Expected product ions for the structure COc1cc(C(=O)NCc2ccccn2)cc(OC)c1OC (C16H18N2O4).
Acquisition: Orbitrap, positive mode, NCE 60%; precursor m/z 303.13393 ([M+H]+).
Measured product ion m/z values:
{"ions": {"53.03852": 98,"79.05403": 326,"81.03330": 270,"81.06966": 157,"95.04892": 215,"96.05676": 197,"109.06461": [223, "C7H9O+"],"122.03607": [227, "C7H6O2+"],"124.05173": [377, "C7H8O2+"],"137.02326": 111,"139.07519": [487, "C8H11O2+"],"151.03895": [91, "C8H7O3+"],"152.04668": [766, "C8H8O3+"],"167.07032": [199, "C9H11O3+"],"185.08091": 113,"195.06529": [1000, "C10H11O4+"]}}
